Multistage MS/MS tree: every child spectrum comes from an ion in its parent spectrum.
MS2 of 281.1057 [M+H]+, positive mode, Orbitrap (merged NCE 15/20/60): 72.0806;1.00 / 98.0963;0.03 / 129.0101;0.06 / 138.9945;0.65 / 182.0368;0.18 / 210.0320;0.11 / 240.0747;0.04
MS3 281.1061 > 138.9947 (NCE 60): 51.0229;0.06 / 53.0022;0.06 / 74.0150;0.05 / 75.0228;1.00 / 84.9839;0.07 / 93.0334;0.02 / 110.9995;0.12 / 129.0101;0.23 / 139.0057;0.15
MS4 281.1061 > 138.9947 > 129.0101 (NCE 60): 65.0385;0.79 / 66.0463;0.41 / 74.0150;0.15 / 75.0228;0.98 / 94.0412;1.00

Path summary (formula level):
C14H18ClN2O2+ -(C7H14N2O)-> C7H4ClO+
FORMULA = C14H17ClN2O2
SMILES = CC(NC(=O)c1ccc(Cl)cc1)C(=O)N1CCCC1
